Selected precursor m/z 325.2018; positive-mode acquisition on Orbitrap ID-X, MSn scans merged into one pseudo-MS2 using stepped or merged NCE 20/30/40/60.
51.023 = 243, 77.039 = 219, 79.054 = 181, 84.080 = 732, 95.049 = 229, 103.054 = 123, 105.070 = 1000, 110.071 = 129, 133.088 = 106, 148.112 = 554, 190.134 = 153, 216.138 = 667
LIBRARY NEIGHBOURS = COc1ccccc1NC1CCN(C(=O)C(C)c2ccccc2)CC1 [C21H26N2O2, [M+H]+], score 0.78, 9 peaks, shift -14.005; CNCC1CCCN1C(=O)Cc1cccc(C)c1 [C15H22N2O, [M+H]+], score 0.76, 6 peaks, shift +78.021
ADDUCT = [M+H]+
CANDIDATE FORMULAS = C19H32S2 (-0.1 ppm), C19H24N4O (-1.5 ppm), C18H28O5 (+2.6 ppm); 11 CHNOPSFCl formulas within 5 ppm
FORMULA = C19H24N4O
GROUPS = amide, benzene ring, pyrrolidine
SMILES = CC=Cc1cn(C2CN(C(=O)C(C)c3ccccc3)CC2C)nn1
